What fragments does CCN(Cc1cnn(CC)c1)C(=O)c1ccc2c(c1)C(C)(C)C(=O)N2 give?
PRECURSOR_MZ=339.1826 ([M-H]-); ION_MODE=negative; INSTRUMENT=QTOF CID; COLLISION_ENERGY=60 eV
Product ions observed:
s above 30% of base peak: 144.046, 159.069 | m 5-30%: 143.037, 145.053, 199.050, 200.058, 215.082, 323.150 | w below 5%: 200.063, 213.068, 215.087
